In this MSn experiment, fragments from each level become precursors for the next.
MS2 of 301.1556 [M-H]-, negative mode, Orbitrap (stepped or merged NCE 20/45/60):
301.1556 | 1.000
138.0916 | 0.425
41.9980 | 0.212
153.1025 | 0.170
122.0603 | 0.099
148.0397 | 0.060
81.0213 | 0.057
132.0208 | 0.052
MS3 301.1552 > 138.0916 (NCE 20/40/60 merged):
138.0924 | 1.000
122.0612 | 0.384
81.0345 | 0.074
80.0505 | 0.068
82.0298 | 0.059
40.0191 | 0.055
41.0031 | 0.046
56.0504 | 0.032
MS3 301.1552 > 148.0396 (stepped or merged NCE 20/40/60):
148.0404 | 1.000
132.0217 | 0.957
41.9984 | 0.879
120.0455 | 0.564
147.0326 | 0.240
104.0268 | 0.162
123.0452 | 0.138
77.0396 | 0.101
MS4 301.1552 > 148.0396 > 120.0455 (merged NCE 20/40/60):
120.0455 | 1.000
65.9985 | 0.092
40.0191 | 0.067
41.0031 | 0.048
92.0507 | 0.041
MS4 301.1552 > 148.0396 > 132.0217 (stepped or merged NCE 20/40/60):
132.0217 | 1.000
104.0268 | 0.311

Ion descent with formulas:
C17H21N2O3- -(C9H9NO2)-> C8H12NO-
C17H21N2O3- -(C9H15NO)-> C8H6NO2- -(CO)-> C7H6NO-
C17H21N2O3- -(C9H15NO)-> C8H6NO2- -(H2N)-> C8H4O2-
- What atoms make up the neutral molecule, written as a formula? C17H22N2O3
- Top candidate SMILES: COc1ccc(CC(=O)NNC2=CC(=O)CC(C)(C)C2)cc1
